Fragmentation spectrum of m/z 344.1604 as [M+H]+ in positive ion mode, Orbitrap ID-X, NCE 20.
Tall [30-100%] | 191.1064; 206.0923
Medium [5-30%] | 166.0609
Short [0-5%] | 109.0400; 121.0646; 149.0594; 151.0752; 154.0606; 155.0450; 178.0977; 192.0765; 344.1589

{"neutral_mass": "343.1532", "precursor_ion": "C18H22N3O4+", "fragments": "206.0923 C10H12N3O2+, 191.1064 C12H15O2+, 166.0609 C7H8N3O2+", "formula": "C18H21N3O4", "rdbe": "10", "groups": "amide, methoxy, benzene ring, pyrrolidine, pyrimidine", "smiles": "COc1ccc(OC)c(C2CCCN2C(=O)c2ccnc(OC)n2)c1"}
